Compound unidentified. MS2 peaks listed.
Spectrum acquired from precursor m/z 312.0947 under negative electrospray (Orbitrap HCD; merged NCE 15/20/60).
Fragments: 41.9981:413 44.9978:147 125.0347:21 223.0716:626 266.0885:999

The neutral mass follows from [M+HCOO]- as 312.0947 - 44.9982 = 267.0965 Da.
8 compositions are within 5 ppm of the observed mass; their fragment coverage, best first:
C8H15F2N5OS -0.2 ppm, 100%
C10H13N5O4 -1.0 ppm, 100%
C11H14FN5S +4.1 ppm, 100%
C10H21NO3S2 +0.8 ppm, 99%
C5H13F4N5O3 +3.9 ppm, 80%
Fragment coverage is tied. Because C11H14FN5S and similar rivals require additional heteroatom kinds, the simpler C10H13N5O4 is chosen (-1.0 ppm; RDBE 7).
Can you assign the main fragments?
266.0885 C10H12N5O4-, loss of formic acid from the adduct (CH2O2)
223.0716 C10H11N2O4-, loss of CH3N3O2
41.9981 CNO-, loss of C10H14N4O5; cyanate
Verdict: zidovudine [azt], formula C10H13N5O4, SMILES Cc1cn(C2CC(N=[N+]=[N-])C(CO)O2)c(=O)[nH]c1=O.
Class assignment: Nucleosides, nucleotides, and analogues > Pyrimidine nucleosides > Pyrimidine 2,3-dideoxyribonucleosides
